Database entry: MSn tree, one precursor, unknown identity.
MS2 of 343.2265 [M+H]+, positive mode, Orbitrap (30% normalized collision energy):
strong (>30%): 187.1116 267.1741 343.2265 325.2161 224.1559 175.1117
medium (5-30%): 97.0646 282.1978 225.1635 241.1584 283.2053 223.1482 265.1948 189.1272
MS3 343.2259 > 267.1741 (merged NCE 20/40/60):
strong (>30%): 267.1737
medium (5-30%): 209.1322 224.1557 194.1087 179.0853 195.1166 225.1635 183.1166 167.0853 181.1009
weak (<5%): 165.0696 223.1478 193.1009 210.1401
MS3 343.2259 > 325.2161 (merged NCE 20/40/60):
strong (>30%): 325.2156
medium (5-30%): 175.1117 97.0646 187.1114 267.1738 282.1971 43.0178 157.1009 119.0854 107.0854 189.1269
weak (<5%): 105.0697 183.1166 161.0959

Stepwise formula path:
C22H31O3+ -(C3H8O2)-> C19H23O+
C22H31O3+ -(H2O)-> C22H29O2+
formula	C22H30O3
smiles	CC(=O)C1(O)CCC2C3C=C(C)C4=CC(=O)CCC4(C)C3CCC21C
name	megestrol
